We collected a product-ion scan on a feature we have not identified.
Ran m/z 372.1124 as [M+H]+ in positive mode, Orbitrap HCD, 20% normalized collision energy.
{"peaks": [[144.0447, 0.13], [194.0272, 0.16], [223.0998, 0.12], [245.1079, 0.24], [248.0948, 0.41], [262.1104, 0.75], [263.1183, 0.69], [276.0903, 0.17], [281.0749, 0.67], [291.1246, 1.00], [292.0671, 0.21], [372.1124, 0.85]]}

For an [M+H]+ ion, the uncharged species has mass 372.1124 - 1.0073 = 371.1051 Da.
5 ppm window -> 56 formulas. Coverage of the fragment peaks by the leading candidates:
C17H17N5O3S -0.2 ppm, 100%
C11H18N9O2PS +2.5 ppm, 100%
C14H15F2N5O5 +2.7 ppm, 100%
C14H18FN5O4S -3.3 ppm, 100%
Both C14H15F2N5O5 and C17H17N5O3S rationalize the MS/MS pattern to the same extent, and the correct formula is C17H17N5O3S (-0.2 ppm, RDBE 12).
Which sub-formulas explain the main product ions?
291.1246 C17H15N4O+, loss of H3NO2S
194.0272 C9H8NO2S+, loss of C8H10N4O
144.0447 C9H6NO+, loss of C8H12N4O2S
Substructures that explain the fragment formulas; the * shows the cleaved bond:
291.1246 *c1cc(C)c(C)c(NC(=O)c2cccc(-n3ccnn3)c2)c1
144.0447 *C(=O)Nc1cc(*)cc(C)c1C
These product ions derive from c1(S(N)(=O)=O)cc(C)c(C)c(NC(=O)c2cccc(-n3ccnn3)c2)c1, molecular formula C17H17N5O3S.
